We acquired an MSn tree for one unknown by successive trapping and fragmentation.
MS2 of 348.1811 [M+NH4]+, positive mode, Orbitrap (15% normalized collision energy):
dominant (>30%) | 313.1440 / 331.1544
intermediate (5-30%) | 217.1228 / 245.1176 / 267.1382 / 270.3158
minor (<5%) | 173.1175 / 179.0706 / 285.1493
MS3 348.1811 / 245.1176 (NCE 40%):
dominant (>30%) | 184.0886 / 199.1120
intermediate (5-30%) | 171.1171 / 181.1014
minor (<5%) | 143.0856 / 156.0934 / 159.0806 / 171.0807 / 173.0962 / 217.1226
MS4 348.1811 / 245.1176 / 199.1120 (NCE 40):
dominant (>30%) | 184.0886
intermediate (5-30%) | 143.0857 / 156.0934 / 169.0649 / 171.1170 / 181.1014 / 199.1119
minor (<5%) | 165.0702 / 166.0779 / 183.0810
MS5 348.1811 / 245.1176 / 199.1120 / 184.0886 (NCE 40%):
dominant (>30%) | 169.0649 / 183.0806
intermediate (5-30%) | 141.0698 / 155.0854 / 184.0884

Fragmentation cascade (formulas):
C19H26NO5+, minus C4H9NO2 gives C15H17O3+, minus CH2O2 gives C14H15O+, minus CH3 gives C13H12O+
1. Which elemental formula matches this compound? C19H22O5
2. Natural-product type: Terpenoids / Diterpenoids / Colensane and Clerodane diterpenoids
3. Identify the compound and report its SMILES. CC1=CC(=O)CC2C1(O)CCC(C)C21CC(c2ccoc2)OC1=O
4. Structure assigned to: 5'-(furan-3-yl)-4a-hydroxy-4,7-dimethylspiro[5,6,7,8a-tetrahydro-1H-naphthalene-8,3'-oxolane]-2,2'-dione
5. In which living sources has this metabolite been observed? Croton schiedeanus
